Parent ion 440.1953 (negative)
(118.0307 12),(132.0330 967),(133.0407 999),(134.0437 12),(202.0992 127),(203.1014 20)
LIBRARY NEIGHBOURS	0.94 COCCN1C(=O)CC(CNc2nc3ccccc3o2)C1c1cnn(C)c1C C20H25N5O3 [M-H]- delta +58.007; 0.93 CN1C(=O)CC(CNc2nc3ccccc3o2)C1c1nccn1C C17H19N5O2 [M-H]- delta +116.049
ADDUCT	[M+HCOO]-
NEUTRAL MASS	395.1957
FORMULA	C21H25N5O3
GROUPS	urea; benzene ring; pyridine; piperazine
SMILES	CC(C)Oc1ccc(CNC(=O)N2CCN(c3nc4ccccc4o3)CC2)cn1
INSTRUMENT	Bruker timsTOF Pro 2
COLLISION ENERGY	60 eV
CCS	221.8
